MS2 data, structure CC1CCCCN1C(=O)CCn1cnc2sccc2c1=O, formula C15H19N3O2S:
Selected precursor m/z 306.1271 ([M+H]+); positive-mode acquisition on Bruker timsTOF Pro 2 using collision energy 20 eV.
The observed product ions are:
strong (>30%): 207.0228 [C9H7N2O2S+] 154.1237 [C9H16NO+] 306.1276 [C15H20N3O2S+]
medium (5-30%): 153.0123 [C6H5N2OS+]
weak (<5%): 100.1129 [C6H14N+]
Ion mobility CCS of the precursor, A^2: 171.8
